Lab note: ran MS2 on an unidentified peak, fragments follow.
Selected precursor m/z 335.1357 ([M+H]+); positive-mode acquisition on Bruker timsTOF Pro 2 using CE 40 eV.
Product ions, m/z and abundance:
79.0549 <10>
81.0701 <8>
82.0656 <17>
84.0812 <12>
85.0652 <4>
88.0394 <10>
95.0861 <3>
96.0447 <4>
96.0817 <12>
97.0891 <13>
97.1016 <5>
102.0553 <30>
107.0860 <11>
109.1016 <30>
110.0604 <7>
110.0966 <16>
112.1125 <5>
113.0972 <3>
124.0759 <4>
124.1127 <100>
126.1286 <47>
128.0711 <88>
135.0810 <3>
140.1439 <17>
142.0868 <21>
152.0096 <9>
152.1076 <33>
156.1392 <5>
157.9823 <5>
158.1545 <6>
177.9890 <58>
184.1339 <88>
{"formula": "C13H20F2N4O2S", "smiles": "CCCC1(COC)CCCN1C(=O)Nc1nnc(C(F)F)s1"}
